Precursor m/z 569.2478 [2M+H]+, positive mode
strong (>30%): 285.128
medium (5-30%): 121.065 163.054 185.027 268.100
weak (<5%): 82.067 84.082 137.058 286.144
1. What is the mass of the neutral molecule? 284.1195
2. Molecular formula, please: C13H20N2O3S
3. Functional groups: methoxy; primary amine; sulfonamide; benzene ring; pyrrolidine
4. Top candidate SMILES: C1(CN)CCCN1S(=O)(=O)c1ccc(OC)cc1C
5. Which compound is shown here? 1-[1-(4-methoxy-2-methylbenzenesulfonyl)pyrrolidin-2-yl]methanamine
6. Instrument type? Bruker timsTOF Pro 2
7. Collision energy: stepped 20/40/60 eV
8. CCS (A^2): 237.7
